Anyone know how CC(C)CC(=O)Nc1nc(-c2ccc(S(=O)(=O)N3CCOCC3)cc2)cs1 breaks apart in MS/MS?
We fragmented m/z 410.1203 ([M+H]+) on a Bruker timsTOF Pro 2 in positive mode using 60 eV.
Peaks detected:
minor (≤ 5 %): m/z 86.060 [C4H8NO+], 104.050, 133.011, 148.022 [C8H6NS+], 149.028, 178.036
intermediate (5–30 %): m/z 134.019, 191.028
dominant (> 30 %): m/z 175.033 [C9H7N2S+], 176.040 [C9H8N2S+]
Ion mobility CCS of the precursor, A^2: 208.4
